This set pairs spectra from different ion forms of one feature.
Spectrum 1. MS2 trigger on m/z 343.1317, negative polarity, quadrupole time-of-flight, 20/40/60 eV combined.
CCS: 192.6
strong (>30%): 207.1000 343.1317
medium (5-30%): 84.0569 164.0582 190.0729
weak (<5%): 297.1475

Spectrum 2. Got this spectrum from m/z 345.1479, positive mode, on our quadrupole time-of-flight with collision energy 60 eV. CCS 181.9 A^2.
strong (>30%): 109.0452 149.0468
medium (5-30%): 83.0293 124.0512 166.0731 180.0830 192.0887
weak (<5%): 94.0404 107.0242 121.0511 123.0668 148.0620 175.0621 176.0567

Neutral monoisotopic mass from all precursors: 344.1390 from 343.1317 as [M-H]-, 344.1406 from 345.1479 as [M+H]+.
formula: C16H17FN6O2
fragments: from the [M+H]+ precursor, 180.0830 C10H11FNO+; 123.0668 C5H7N4+; 109.0452 C7H6F+
smiles: c1cc(CC(=O)NCCNc2nc3c(cnn3C)c(=O)[nH]2)ccc1F
